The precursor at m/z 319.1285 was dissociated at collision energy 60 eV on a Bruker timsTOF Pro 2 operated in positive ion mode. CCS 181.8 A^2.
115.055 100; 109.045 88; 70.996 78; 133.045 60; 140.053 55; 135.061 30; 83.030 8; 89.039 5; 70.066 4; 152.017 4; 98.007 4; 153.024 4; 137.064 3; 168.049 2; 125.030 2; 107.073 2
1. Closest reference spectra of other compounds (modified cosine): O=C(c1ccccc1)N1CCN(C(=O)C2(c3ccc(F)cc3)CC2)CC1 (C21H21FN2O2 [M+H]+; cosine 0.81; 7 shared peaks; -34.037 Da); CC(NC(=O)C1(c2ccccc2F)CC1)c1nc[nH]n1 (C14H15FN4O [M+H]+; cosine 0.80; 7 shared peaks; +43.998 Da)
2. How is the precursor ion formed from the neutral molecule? [M+H]+
3. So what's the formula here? C17H19FN2OS
4. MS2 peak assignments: 140.053 C7H10NS+; 135.061 C9H8F+; 133.045 C9H6F+; 115.055 C9H7+; 109.045 C7H6F+
5. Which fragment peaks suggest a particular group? 109.045 = fluorobenzyl
6. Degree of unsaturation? 9
7. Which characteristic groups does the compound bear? amide; benzene ring; thiazole; aryl fluoride
8. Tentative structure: CC(C)c1nc(CC(=O)NC2CC2c2ccc(F)cc2)cs1
9. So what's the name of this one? N-[2-(4-fluorophenyl)cyclopropyl]-2-[2-(propan-2-yl)-1,3-thiazol-4-yl]acetamide
